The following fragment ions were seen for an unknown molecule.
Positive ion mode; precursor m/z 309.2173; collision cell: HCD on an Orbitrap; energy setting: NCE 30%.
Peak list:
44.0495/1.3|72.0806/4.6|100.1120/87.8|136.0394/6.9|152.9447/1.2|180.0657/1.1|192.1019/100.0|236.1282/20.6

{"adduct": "[M+H]+", "formula": "C17H28N2O3", "smiles": "CCCCOc1cc(C(=O)OCCN(CC)CC)ccc1N", "name": "Oxybuprocaine"}
